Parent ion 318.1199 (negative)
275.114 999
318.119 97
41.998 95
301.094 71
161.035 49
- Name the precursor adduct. [M-H]-
- What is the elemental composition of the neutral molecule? C14H17N5O4
- Assigned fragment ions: 301.094 C14H13N4O4-; 275.114 C13H15N4O3-; 161.035 C8H5N2O2-; 41.998 CNO-
- Detected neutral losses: H3N (ammonia) to 301.094, CHNO (isocyanic acid) to 275.114
- Key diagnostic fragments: 41.998 = cyanate
- What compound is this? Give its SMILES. NC(=O)NC(=O)c1cccc(NC(=O)CN2CCCNC2=O)c1
- Instrument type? Orbitrap ID-X
- Which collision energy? NCE 15
